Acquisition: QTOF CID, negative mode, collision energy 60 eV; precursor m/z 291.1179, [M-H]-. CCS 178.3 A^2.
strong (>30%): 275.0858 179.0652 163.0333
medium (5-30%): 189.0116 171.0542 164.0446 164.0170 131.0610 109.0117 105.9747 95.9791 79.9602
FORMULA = C15H20N2O2S
GROUPS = amide, nitrile, thiophene
SMILES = CC(C)(C)c1cc(NC(=O)COCC2CC2)c(C#N)s1
